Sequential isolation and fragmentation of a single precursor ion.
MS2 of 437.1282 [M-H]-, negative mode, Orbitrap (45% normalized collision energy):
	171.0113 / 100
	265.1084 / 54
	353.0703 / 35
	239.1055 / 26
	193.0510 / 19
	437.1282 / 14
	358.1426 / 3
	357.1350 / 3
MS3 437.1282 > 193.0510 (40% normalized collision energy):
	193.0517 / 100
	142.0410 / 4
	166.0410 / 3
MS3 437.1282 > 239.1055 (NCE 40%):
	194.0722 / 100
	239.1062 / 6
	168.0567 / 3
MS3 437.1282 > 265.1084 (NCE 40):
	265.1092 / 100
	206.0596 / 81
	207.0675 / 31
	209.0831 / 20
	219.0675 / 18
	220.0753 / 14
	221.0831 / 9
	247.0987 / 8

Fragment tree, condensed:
C22H21N4O4S- -(C7H8O3S)-> C15H13N4O-
Formula	C22H22N4O4S
Smiles	COc1ccc(S(=O)(=O)c2c(N)n(CC3CCCO3)c3nc4ccccc4nc23)cc1
